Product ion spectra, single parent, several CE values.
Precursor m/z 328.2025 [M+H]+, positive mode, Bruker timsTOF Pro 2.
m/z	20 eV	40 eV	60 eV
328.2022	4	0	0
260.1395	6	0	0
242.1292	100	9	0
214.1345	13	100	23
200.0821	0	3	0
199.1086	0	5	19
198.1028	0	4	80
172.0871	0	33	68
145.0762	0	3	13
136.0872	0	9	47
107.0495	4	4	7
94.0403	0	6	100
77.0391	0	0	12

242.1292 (C14H16N3O+) dominates at low energy and 94.0403 (C4H4N3+) at high energy.
Fragments: 242.1292 C14H16N3O+, 214.1345 C13H16N3+, 198.1028 C12H12N3+, 172.0871 C10H10N3+, 136.0872 C7H10N3+, 94.0403 C4H4N3+, 77.0391 C6H5+
Formula: C19H25N3O2
Smiles: CC(C)c1cc(NC(=O)C(OC2CCCC2)c2ccccc2)[nH]n1
Name: 2-(cyclopentyloxy)-2-phenyl-N-[3-(propan-2-yl)-1H-pyrazol-5-yl]acetamide
